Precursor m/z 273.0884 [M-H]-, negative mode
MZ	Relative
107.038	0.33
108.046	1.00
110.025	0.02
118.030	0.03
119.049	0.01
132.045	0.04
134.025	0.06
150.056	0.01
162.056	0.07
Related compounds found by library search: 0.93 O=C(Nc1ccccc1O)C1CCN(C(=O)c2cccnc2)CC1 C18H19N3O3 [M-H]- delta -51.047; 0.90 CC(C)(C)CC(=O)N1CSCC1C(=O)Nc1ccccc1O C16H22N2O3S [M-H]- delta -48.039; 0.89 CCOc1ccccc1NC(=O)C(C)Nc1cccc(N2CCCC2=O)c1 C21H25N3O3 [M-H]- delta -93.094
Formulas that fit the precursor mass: C6H16ClFN6O3 (+0.1 ppm), C14H14N2O4 (+1.2 ppm), C15H15FN2S (+6.1 ppm); 33 CHNOPSFCl formulas within 10 ppm
Predicted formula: C14H14N2O4
Suggested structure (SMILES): O=C(CCNC(=O)c1ccoc1)Nc1ccc(O)cc1
MS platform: Bruker timsTOF Pro 2
Energy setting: 40 eV
CCS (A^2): 162.9
